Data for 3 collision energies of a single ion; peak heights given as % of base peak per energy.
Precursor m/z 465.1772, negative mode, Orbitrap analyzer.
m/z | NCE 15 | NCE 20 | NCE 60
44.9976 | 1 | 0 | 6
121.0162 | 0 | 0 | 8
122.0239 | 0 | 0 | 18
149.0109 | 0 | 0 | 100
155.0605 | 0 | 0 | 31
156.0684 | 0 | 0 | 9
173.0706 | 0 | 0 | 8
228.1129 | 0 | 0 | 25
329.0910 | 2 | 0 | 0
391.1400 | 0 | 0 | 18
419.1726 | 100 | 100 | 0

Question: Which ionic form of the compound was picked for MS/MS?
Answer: [M+HCOO]-
Question: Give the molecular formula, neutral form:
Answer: C23H24N4O4
Question: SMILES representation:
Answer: c1c(-c2ccccc2)c(N2CCOCC2)nn1CC(=O)Nc1ccc2c(c1)OCCO2
